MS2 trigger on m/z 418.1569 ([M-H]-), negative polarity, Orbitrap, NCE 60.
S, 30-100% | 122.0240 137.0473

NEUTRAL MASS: 419.1645
CANDIDATE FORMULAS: C24H22FN3O3 (-0.8 ppm), C19H22F5N3O2 (+2.3 ppm), C11H27ClFN9O3S (+2.8 ppm); 72 CHNOPSFCl formulas within 5 ppm
FORMULA: C24H22FN3O3
RDBE: 15
SMILES: COc1ccc(OC)c(NC(=O)CCc2c(-c3ccc(F)cc3)nc3ccccn23)c1
